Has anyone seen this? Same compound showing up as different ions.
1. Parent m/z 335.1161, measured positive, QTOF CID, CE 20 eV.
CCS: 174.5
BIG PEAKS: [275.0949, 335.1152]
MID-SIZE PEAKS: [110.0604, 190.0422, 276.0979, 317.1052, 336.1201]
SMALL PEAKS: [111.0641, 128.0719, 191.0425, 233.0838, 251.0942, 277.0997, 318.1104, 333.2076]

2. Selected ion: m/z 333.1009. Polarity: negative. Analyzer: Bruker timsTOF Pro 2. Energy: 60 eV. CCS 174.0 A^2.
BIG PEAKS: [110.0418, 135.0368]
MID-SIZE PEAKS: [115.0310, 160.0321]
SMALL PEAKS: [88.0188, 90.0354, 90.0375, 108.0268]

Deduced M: 334.1088 from 335.1161 as [M+H]+; 334.1082 from 333.1009 as [M-H]-.
1. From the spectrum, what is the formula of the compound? C15H15FN4O4
2. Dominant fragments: from the [M-H]- precursor, 160.0321 C8H3FN3-
3. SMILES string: O=C(O)CC1CN(C(=O)c2cnn(-c3ccc(F)cc3)n2)CCO1
4. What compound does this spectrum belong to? 2-{4-[2-(4-fluorophenyl)-2H-1,2,3-triazole-4-carbonyl]morpholin-2-yl}acetic acid
